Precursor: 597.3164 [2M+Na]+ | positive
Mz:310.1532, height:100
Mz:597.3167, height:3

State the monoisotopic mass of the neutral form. 287.1634. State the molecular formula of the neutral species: C16H21N3O2. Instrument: Bruker timsTOF Pro 2. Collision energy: 20 eV. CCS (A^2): 257.9.
